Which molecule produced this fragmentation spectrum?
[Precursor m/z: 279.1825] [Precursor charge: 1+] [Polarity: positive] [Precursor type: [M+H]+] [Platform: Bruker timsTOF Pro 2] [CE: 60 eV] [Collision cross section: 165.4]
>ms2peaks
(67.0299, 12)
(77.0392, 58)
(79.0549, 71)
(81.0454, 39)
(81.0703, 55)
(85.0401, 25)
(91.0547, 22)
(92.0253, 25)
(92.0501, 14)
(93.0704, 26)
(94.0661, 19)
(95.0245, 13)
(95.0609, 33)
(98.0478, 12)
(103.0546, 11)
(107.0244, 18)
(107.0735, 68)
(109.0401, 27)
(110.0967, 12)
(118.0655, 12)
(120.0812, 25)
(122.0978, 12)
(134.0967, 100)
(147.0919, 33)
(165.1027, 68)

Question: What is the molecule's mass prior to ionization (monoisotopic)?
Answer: 278.1743
Question: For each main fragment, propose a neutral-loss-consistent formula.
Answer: 81.0703 C6H9+, 81.0454 C4H5N2+, 79.0549 C6H7+
Question: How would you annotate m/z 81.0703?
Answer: C6H9+
Question: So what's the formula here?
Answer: C14H22N4O2
Question: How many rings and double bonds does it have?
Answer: 6
Question: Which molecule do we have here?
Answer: 6-{[(2-hydroxycyclopentyl)methyl](methyl)amino}-N,N-dimethylpyrazine-2-carboxamide
Question: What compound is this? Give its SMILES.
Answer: c1(C(=O)N(C)C)cncc(N(C)CC2CCCC2O)n1
